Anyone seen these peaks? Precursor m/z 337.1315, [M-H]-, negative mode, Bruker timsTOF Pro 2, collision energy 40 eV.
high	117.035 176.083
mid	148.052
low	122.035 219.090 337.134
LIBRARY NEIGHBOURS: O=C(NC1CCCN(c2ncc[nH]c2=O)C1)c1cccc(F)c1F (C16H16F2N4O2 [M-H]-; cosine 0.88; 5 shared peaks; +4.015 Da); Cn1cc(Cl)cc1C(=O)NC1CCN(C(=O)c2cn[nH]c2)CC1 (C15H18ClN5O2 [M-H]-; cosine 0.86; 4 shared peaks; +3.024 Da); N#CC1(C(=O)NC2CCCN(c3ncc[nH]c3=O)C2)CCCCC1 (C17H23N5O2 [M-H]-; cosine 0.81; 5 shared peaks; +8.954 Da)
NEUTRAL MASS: 338.1379
FORMULA: C18H18N4O3
GROUPS: amide, benzene ring, piperidine, furan
SMILES: O=C(NC1CCCN(c2ncc[nH]c2=O)C1)c1cc2ccccc2o1
